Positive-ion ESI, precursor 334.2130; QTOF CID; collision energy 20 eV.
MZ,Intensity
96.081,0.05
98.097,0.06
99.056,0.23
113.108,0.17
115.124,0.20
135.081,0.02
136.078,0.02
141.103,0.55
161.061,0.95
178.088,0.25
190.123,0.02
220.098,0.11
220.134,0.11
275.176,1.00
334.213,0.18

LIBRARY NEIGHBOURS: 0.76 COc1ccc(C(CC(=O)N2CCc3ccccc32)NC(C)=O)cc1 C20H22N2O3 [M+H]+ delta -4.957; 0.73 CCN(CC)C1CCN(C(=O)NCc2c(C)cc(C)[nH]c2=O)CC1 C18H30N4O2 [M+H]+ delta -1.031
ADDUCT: [M+H]+
CANDIDATE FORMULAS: C18H27N3O3 (+1.4 ppm), C16H29F2N3S (+2.1 ppm), C17H32ClNO3 (-4.0 ppm), C16H24FN7 (-6.0 ppm); 17 CHNOPSFCl formulas within 10 ppm
FORMULA: C18H27N3O3
FRAGMENTS: 275.176 C16H23N2O2+, 178.088 C10H12NO2+, 161.061 C10H9O2+, 141.103 C7H13N2O+, 99.056 C4H7N2O+
SMILES: COc1ccc(C(CC(=O)N2CCC(N)CC2C)NC(C)=O)cc1
